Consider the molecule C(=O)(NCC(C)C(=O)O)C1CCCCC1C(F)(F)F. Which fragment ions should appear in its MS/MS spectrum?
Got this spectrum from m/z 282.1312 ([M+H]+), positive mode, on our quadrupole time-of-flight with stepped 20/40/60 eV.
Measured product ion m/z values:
{86.060, 38}; {91.055, 12}; {104.071, 5}; {109.045, 25}; {111.061, 45}; {131.067, 62}; {151.073, 43}; {179.068, 17}; {208.095, 8}; {264.121, 100}; {282.131, 6}
